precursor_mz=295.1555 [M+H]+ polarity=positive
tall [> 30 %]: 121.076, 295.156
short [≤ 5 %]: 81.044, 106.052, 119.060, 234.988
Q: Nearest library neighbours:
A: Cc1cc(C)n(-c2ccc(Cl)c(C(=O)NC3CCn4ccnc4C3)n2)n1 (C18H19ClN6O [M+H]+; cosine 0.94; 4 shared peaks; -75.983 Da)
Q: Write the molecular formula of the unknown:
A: C17H18N4O
Q: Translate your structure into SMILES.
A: c1cnc2n1CCC(NC(=O)Cn1ccc3ccccc31)C2
Q: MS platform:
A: Orbitrap ID-X
Q: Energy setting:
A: NCE 20/30/60 merged
